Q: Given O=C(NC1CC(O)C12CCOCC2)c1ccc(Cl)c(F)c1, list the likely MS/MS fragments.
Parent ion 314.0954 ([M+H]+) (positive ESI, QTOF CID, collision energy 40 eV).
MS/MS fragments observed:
FAINT: 77.0394 79.0547 93.0705 95.0864 174.0118 | MODERATE: 105.0704 128.9905 | INTENSE: 156.9855
CCS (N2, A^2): 169.7
